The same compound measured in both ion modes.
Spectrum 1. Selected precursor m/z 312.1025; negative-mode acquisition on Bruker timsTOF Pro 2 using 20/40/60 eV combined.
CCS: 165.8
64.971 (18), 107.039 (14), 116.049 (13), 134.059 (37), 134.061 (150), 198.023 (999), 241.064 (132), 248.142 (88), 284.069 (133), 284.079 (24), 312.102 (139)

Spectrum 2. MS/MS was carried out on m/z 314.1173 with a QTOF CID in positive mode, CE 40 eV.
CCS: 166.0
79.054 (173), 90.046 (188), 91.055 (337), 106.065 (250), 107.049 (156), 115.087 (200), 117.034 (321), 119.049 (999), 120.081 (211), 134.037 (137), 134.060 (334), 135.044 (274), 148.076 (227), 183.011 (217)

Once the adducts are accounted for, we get 313.1098 from 312.1025 as [M-H]-; 313.1100 from 314.1173 as [M+H]+.
Composition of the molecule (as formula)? C13H19N3O4S
Write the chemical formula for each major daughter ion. from the [M-H]- precursor, 284.069 C11H14N3O4S-, 241.064 C10H13N2O3S-, 198.023 C8H8NO3S-, 134.061 C8H8NO-
SMILES: c1(C)ccc(S(=O)(=O)N(CC)CC(=O)NC)cc1C(N)=O
